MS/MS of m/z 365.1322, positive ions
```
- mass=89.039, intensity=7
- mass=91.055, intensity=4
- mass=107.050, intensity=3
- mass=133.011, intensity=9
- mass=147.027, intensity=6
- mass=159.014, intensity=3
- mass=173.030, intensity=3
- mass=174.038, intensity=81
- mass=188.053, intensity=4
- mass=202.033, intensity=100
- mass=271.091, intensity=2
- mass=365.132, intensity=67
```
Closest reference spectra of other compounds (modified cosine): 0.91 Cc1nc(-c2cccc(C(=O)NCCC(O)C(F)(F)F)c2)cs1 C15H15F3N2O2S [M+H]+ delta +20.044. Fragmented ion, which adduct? [M+H]+. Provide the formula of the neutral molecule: C21H20N2O2S. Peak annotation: 202.033 C11H8NOS+, 174.038 C10H8NS+, 89.039 C7H5+. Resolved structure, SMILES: Cc1nc(-c2cccc(C(=O)N3CC(COc4ccccc4)C3)c2)cs1. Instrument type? Bruker timsTOF Pro 2. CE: 20/40/60 eV combined. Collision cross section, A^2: 189.8.
